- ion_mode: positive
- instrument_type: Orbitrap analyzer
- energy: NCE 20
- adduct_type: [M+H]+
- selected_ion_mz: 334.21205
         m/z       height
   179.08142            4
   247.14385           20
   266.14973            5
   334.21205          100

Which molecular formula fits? C18H27N3O3. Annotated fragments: 266.14973 C13H20N3O3+, 247.14385 C14H19N2O2+, 179.08142 C9H11N2O2+. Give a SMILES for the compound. O=C(NCCCN1CCOCC1)c1ccnc(OC2CCCC2)c1.
